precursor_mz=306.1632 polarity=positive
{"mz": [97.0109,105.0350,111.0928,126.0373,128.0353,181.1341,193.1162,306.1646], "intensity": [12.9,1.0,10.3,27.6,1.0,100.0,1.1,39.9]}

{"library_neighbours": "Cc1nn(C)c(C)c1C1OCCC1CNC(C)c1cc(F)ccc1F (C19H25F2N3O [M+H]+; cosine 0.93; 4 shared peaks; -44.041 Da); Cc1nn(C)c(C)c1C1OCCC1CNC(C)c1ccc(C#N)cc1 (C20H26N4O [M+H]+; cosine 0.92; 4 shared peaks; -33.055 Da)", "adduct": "[M+H]+", "candidate_formulas": "C16H23N3OS (-0.9 ppm), C8H22ClF2N7O (+5.5 ppm), C21H20FN (-6.7 ppm), C11H21ClFN7 (+9.3 ppm); 22 CHNOPSFCl formulas within 10 ppm", "formula": "C16H23N3OS", "precursor_ion": "C16H24N3OS+", "rdbe": "7", "groups": "secondary amine, thiophene, pyrazole", "name": "[(thiophen-3-yl)methyl]({[2-(1,3,5-trimethyl-1H-pyrazol-4-yl)oxolan-3-yl]methyl})amine", "smiles": "Cc1nn(C)c(C)c1C1OCCC1CNCc1ccsc1", "instrument": "Bruker timsTOF Pro 2", "collision_energy": "20 eV", "ccs": "166.9"}
